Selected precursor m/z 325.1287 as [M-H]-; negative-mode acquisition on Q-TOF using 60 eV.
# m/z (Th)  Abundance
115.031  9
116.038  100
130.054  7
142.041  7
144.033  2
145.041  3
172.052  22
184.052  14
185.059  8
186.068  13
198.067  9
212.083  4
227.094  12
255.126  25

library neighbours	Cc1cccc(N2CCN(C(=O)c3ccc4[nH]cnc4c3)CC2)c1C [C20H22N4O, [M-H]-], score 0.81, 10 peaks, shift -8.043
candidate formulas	C11H23ClN4O5 (+0.9 ppm), C15H17F3N4O (+1.6 ppm), C12H19ClN8O (-3.2 ppm); 48 CHNOPSFCl formulas within 10 ppm
formula	C15H17F3N4O
groups	amide; tertiary amine; benzene ring; piperazine; imidazole; trifluoromethyl
smiles	C1CN(C(=O)c2ccc3[nH]cnc3c2)CCN1C(C)C(F)(F)F
